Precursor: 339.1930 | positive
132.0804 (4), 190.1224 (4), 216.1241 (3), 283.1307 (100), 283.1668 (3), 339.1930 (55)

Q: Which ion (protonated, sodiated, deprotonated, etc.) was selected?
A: [M+H]+
Q: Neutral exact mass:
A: 338.1855
Q: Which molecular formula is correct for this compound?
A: C18H22N6O
Q: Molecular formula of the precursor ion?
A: C18H23N6O+
Q: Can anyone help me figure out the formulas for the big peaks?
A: 283.1668 C15H19N6+; 283.1307 C14H15N6O+; 132.0804 C9H10N+
Q: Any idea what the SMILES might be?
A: N1(c2nc3c(cnn3C(C)(C)C)c(=O)[nH]2)CCC(c2ccccn2)C1
Q: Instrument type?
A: Orbitrap ID-X
Q: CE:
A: 20% (normalized)
